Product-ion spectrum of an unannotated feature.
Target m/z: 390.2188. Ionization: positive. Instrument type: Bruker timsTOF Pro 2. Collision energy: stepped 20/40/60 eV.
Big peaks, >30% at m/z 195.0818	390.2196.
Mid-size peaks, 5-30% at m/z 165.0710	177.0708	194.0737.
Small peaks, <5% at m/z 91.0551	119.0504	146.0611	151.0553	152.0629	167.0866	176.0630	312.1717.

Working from [M+H]+: M = 390.2188 - 1.0073 = 389.2115 Da.
10 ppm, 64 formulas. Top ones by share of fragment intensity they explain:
C21H28FN3O3 +0.1 ppm, 81%
C12H30F2N7O3P -0.1 ppm, 96%
C15H29FN7O2P +2.8 ppm, 81%
C24H27N3O2 +3.1 ppm, 98%
C12H33FN7O2PS -5.9 ppm, 86%
Rather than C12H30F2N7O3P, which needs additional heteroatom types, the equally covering C24H27N3O2 is selected (+3.1 ppm, RDBE 13).
With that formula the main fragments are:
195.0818 C14H11O+, loss of C10H17N3O
177.0708 C14H9+, loss of C10H19N3O2
176.0630 C14H8+, loss of C10H20N3O2
167.0866 C13H11+, loss of C11H17N3O2
165.0710 C13H9+, loss of C11H19N3O2
Rough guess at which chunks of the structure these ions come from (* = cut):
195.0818 *C(=O)c1ccccc1Cc1ccccc1
167.0866 *c1ccccc1Cc1ccccc1
165.0710 *c1ccccc1Cc1ccccc1
The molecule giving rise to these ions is O=C(c1ccccc1Cc1ccccc1)N1CCC(c2ccnn2CCO)CC1 (C24H27N3O2).
